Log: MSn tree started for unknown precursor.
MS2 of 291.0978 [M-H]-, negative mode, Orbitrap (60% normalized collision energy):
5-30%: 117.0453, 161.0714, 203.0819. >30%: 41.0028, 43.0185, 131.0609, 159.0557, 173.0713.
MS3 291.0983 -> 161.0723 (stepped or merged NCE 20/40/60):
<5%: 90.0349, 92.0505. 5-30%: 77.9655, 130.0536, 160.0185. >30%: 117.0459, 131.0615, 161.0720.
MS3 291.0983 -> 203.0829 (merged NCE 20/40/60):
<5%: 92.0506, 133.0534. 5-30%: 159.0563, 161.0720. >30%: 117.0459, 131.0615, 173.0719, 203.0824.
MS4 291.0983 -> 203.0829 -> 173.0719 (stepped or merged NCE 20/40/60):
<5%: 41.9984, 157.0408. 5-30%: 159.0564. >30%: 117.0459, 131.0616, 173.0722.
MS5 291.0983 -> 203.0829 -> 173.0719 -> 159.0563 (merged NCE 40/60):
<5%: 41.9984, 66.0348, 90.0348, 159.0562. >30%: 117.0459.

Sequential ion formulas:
C14H15N2O5- -(C5H6O4)-> C9H9N2O-
C14H15N2O5- -(C3H4O3)-> C11H11N2O2- -(CH2O)-> C10H9N2O- -(CH2)-> C9H7N2O-
Formula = C14H16N2O5
Smiles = CC(=O)Nc1ccc(C(=O)N2CCOC(C(=O)O)C2)cc1
